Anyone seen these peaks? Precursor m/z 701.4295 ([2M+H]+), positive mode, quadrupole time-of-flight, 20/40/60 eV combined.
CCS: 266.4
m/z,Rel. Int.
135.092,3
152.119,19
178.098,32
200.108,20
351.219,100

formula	C21H26N4O
precursor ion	C42H53N8O2+
smiles	CC(C)(C)c1ccc2cc(C(=O)N3CCC(c4ccn[nH]4)CC3)[nH]c2c1
